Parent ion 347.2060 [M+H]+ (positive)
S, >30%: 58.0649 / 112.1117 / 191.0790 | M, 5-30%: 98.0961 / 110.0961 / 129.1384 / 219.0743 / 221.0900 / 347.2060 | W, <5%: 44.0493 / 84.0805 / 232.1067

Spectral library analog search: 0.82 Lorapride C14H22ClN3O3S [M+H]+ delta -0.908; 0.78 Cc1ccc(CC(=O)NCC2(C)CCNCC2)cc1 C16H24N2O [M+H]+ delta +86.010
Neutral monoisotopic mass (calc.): 346.1980
Possible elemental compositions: C17H30O7 (-1.2 ppm), C16H25F3N4O (+2.0 ppm), C12H27N8O2P (-2.1 ppm), C15H30ClF3N2O (-3.3 ppm), C14H30N6S2 (+4.0 ppm); 15 CHNOPSFCl formulas within 5 ppm
Proposed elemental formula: C16H25F3N4O
Main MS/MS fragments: 191.0790 C8H10F3N2+; 129.1384 C7H17N2+; 112.1117 C7H14N+; 98.0961 C6H12N+; 58.0649 C3H8N+
Proposed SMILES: Cc1nn(CC(F)(F)F)c(C)c1CC(=O)NCC1CCCN(C)C1
Instrument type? Orbitrap ID-X
CE: 45% (normalized)
